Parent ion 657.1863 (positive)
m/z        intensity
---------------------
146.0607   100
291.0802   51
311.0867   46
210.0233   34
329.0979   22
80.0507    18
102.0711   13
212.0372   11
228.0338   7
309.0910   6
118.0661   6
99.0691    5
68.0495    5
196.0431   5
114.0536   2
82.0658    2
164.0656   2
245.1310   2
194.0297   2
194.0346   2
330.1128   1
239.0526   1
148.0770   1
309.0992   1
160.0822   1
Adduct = [2M+H]+
Formula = C14H17FN2O4S
Smiles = O=C1NCCc2ccc(S(=O)(=O)N3CC(F)CC3CO)cc21
Instrument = Bruker timsTOF Pro 2
Collision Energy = 60 eV
Ccs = 238.1
